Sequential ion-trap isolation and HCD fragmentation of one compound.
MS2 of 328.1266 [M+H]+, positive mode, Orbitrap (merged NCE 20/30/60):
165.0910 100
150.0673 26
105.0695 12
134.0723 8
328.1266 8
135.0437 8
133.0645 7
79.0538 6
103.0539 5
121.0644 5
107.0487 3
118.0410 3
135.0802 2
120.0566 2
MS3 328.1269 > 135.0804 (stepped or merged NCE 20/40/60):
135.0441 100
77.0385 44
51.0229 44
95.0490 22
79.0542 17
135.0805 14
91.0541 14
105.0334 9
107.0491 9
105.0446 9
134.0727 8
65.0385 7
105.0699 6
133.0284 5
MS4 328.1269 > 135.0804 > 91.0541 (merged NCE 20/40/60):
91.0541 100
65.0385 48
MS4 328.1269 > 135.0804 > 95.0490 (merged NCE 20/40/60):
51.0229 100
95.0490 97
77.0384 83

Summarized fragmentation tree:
C15H17F3N3O2+ -(C6H6F3N3O)-> C9H11O+ -(C2H4O)-> C7H7+
C15H17F3N3O2+ -(C6H6F3N3O)-> C9H11O+ -(C3H4)-> C6H7O+
Q: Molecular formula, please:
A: C15H16F3N3O2
Q: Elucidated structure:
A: COc1ccc(CCNc2nccc(C(F)(F)F)n2)cc1OC
